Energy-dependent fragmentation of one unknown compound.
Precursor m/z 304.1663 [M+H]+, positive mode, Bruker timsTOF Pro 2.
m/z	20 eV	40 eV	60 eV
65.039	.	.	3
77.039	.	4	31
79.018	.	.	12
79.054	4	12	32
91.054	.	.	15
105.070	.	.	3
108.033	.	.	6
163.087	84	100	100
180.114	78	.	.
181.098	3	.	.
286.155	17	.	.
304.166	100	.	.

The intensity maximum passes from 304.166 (C16H22N3O3+) at low energy to 163.087 (C9H11N2O+) at high energy.
State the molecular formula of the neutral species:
C16H21N3O3
Annotated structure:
CC1CCCc2cc(C(=O)NC3CC(C(=O)O)C4CC34)nn21
